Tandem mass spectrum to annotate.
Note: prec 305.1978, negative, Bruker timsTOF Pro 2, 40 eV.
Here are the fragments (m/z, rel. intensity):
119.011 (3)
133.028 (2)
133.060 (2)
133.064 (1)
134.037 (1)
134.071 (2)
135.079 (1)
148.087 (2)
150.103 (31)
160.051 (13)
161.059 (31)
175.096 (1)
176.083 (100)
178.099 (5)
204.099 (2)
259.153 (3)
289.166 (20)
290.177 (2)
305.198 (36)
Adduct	[M-H]-
Formula	C16H26N4O2
Rdbe	6
Smiles	CCOC1CCN(C(=O)Nc2cnc(C(C)(C)C)nc2)CC1
